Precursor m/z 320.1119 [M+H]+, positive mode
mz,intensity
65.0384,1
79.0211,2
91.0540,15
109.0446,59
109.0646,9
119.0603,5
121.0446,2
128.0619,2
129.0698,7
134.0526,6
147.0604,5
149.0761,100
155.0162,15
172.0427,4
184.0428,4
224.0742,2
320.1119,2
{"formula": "C17H18FNO2S", "fragments": "155.0162 C7H7O2S+; 149.0761 C10H10F+; 129.0698 C10H9+; 109.0446 C7H6F+; 91.0540 C7H7+", "name": "Ro 67-7476", "smiles": "Cc1ccc(S(=O)(=O)N2CCCC2c2ccc(F)cc2)cc1", "instrument": "Orbitrap ID-X", "collision_energy": "stepped or merged NCE 15/20/30/60"}
